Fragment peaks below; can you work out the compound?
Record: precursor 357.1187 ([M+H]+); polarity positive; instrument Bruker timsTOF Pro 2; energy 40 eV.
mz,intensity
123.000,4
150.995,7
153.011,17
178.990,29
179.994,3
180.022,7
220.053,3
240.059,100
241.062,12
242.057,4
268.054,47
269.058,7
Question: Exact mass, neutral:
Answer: 356.1103
Question: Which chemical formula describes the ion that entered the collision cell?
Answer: C17H20ClF2N2O2+
Question: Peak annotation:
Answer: 268.054 C13H12ClFNO2+, 180.022 C9H7ClNO+, 178.990 C9H4ClO2+, 150.995 C8H4ClO+
Question: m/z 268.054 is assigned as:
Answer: C13H12ClFNO2+
Question: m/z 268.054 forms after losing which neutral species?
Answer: C4H8FN
Question: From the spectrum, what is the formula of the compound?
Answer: C17H19ClF2N2O2
Question: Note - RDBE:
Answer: 8
Question: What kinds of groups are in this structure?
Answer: amide; benzene ring; pyrrolidine; aryl chloride
Question: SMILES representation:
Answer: O=C(Cc1c(Cl)cccc1C(=O)N1CCC(F)C1)N1CCC(F)C1
